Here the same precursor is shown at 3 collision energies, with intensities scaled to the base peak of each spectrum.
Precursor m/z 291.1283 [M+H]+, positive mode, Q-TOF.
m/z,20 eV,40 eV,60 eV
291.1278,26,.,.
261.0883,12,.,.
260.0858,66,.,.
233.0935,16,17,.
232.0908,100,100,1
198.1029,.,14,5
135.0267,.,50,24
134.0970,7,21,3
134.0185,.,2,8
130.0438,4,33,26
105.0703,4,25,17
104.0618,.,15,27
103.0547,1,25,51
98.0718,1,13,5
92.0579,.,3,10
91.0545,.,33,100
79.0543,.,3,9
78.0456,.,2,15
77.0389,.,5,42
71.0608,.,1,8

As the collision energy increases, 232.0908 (C12H14N3S+) gives way to 91.0545 (C7H7+) as the dominant ion.
1. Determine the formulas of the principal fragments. 260.0858 C13H14N3OS+; 232.0908 C12H14N3S+; 135.0267 C8H7S+; 134.0970 C9H12N+; 130.0438 C4H8N3S+; 105.0703 C8H9+; 104.0618 C8H8+; 103.0547 C8H7+
2. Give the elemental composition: C14H18N4OS
3. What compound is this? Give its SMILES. CCc1nnc(SC(Cc2ccccc2)C(=O)NC)[nH]1
